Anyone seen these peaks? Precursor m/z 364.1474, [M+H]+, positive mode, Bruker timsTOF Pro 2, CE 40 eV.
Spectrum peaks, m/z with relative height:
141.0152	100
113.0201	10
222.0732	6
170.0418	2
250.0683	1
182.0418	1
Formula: C18H19F2N3O3
Smiles: COC1(c2nc(C3CC3)no2)CCN(C(=O)c2cc(F)cc(F)c2)CC1
